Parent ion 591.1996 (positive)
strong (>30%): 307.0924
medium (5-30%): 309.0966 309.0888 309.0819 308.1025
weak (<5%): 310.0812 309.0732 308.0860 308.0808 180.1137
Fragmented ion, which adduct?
[2M+Na]+
Which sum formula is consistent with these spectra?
C12H17ClN4O2
Assigned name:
4-(4-chloro-1H-pyrrole-2-carbonyl)-N,N-dimethylpiperazine-1-carboxamide
Putative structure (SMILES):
CN(C)C(=O)N1CCN(C(=O)c2cc(Cl)c[nH]2)CC1
Which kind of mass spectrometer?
Bruker timsTOF Pro 2
Energy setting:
40 eV
Collision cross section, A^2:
232.9
